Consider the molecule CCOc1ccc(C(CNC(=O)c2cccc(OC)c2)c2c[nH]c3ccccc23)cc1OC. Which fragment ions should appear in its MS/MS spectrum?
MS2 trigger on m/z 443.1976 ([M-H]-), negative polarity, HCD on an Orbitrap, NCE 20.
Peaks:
mz: 150.0548, 250.0855, 251.0936, 443.1951
Relative: 36, 24, 3, 100
